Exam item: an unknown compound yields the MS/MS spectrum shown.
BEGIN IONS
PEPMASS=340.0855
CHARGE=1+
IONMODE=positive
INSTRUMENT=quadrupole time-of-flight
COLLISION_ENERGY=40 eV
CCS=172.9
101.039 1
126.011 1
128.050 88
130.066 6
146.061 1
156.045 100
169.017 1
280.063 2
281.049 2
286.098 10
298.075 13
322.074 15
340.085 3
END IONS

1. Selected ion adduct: [M+H]+
2. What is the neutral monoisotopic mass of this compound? 339.0775
3. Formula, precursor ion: C18H15ClN3O2+
4. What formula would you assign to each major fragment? 322.074 C18H13ClN3O+; 298.075 C16H13ClN3O+; 286.098 C18H12N3O+; 156.045 C10H6NO+; 128.050 C9H6N+
5. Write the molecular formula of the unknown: C18H14ClN3O2
6. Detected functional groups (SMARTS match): amide; benzene ring; pyridine; aryl chloride
7. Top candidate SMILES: CC(=O)Nc1cc(NC(=O)c2cncc3ccccc23)ccc1Cl
